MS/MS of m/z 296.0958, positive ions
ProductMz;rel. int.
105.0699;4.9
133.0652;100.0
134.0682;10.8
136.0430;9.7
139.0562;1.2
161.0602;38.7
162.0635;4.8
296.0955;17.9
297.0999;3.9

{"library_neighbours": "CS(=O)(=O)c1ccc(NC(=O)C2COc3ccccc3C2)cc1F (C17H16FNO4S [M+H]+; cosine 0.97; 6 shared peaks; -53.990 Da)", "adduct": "[M+H]+", "formula": "C14H17NO4S", "fragments": "161.0602 C10H9O2+; 136.0430 C4H10NO2S+; 133.0652 C9H9O+", "smiles": "O=C(C1COc2ccccc2C1)N1CCS(=O)(=O)CC1", "instrument": "Bruker timsTOF Pro 2", "collision_energy": "20 eV", "ccs": "165.7"}
